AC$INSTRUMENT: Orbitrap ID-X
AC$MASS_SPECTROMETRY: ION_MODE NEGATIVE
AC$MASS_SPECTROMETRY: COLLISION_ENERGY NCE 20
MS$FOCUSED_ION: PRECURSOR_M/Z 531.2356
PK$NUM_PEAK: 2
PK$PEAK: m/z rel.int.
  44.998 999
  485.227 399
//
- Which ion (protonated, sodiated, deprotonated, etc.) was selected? [M+HCOO]-
- Formulas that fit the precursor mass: C19H40ClFN6OS2 (-0.7 ppm), C26H34N2O7 (+1.6 ppm), C24H39O8P (-1.8 ppm), C20H35FN8OS2 (+3.0 ppm), C20H43N2O5PS2 (+4.7 ppm); 101 CHNOPSFCl formulas within 5 ppm
- Formula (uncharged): C26H34N2O7
- Annotation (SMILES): COc1cc(CNC(=O)C2(C)CCN(C(=O)c3cc(OC)c(OC)c(OC)c3)CC2)cc(OC)c1
- Putative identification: N-[(3,5-DIMETHOXYPHENYL)METHYL]-4-METHYL-1-(3,4,5-TRIMETHOXYBENZOYL)PIPERIDINE-4-CARBOXAMIDE
